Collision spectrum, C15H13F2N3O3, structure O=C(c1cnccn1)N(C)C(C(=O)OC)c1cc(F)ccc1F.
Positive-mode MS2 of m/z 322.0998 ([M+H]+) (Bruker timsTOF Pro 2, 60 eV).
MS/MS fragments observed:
m/z 79.0297|21.4,95.0300|22.7,109.0453|28.0 = C7H6F+,114.0278|17.6,123.0248|8.2,127.0359|100.0 = C7H5F2+,141.0155|67.8 = C7H3F2O+,157.0465|33.7 = C8H7F2O+
Collision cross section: 161.1
